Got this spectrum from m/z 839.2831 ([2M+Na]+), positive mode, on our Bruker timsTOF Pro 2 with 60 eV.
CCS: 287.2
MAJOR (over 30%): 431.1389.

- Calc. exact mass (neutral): 408.1485
- So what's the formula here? C23H21FN2O4
- Ring/double-bond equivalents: 14
